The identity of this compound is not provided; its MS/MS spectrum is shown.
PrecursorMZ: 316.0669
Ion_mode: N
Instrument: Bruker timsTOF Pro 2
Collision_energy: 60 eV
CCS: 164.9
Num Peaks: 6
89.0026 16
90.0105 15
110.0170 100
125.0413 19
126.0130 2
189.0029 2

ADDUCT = [M-H]-
NEUTRAL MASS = 317.0733
PRECURSOR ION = C13H15FNO5S-
FRAGMENTS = 125.0413 C7H6FO-; 110.0170 C6H3FO-; 90.0105 C6H2O-; 89.0026 C6HO-
FORMULA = C13H16FNO5S
RDBE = 6
GROUPS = carboxylic acid, methoxy, sulfonamide, benzene ring, piperidine, aryl fluoride
SMILES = O=S(=O)(c1ccc(F)c(OC)c1)N1CCCCC1C(=O)O
